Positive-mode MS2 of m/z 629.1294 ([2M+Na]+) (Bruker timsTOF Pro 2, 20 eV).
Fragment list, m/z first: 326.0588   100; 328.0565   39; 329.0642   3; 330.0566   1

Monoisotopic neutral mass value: 303.0696. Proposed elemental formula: C13H18ClNO3S. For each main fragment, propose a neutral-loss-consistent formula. 326.0588 C13H18ClNNaO3S+.
